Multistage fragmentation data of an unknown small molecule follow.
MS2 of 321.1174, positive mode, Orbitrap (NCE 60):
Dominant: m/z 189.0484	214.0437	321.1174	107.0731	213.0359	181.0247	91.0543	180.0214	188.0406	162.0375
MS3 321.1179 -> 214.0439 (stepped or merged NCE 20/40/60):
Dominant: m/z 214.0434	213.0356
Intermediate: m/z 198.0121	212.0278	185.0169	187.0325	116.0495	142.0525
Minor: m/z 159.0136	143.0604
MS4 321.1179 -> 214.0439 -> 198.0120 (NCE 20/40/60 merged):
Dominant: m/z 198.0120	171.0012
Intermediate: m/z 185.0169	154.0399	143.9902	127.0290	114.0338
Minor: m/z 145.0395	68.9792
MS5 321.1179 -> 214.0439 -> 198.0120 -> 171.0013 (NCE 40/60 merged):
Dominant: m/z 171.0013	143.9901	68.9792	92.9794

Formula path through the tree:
C18H17N4S+ -(C7H9N)-> C11H8N3S+ -(CH4)-> C10H4N3S+ -(CHN)-> C9H3N2S+
Which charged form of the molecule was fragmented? [M+H]+. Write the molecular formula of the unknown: C18H16N4S. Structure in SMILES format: Cc1cccc(Nc2ncnc3c2sc2c(C)cc(C)nc23)c1.
